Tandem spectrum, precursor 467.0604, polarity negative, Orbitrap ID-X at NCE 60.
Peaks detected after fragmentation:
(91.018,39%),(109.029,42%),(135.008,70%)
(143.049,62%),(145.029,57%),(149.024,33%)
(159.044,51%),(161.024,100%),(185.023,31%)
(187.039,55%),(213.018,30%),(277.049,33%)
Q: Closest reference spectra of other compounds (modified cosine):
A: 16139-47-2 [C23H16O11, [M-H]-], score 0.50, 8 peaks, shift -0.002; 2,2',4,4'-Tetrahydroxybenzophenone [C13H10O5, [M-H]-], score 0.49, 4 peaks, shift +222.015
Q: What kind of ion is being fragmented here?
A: [M-H]-
Q: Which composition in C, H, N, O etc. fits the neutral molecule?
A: C23H16O11
Q: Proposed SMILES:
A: O=C(O)c1cc(=O)c2c(OCC(O)COc3cccc4oc(C(=O)O)cc(=O)c34)cccc2o1
Q: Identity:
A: cromolyn
